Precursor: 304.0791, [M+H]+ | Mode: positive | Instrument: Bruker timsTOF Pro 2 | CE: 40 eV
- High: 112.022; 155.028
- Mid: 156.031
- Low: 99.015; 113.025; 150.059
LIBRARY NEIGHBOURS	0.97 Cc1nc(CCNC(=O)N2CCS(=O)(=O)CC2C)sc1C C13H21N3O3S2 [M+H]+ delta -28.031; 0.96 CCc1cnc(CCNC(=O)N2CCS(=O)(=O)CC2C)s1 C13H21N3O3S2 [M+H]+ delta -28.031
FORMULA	C11H17N3O3S2
SMILES	S1(=O)(=O)CCN(C(=O)NCCc2nccs2)C(C)C1
